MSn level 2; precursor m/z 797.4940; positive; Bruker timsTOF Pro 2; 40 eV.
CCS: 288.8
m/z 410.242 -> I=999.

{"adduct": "[2M+Na]+", "formula": "C22H33N3O3"}
